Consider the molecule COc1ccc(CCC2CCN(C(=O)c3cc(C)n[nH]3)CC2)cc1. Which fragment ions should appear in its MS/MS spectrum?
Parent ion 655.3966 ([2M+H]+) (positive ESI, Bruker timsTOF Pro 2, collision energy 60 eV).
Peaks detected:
strong (>30%): 220.170 109.041
medium (5-30%): 218.155 121.067
